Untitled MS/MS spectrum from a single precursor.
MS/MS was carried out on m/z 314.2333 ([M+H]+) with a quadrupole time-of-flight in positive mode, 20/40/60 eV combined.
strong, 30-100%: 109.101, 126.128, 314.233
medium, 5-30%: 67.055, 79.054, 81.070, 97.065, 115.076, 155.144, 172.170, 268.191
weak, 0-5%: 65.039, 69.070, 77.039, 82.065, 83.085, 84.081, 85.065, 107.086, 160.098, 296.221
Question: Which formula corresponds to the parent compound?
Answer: C17H31NO4
Question: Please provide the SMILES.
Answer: CCOC1CC(NC(=O)C2(CO)CCOCC2)C1(CC)CC
